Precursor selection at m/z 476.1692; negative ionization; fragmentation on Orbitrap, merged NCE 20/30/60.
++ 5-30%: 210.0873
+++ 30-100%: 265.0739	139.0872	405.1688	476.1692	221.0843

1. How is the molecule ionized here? [M-H]-
2. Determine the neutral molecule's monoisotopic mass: 477.1779
3. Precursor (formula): C22H27ClN5O5-
4. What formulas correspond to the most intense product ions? 405.1688 C20H26ClN4O3-; 221.0843 C12H14ClN2-; 139.0872 C7H11N2O-
5. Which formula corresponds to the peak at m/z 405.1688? C20H26ClN4O3-
6. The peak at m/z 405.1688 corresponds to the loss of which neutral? C2HNO2
7. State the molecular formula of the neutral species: C22H28ClN5O5
8. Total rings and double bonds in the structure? 11
9. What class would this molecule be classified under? Hybrid peptides
10. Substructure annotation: carboxylic acid, amide, aniline nitrogen, nitrile, benzene ring, pyrrolidine, aryl chloride
11. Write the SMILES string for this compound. CC(C)(C)C(NC(=O)c1ccc(N)c(Cl)c1)C(=O)N1CCCC1C(=O)NC(C#N)CC(=O)O
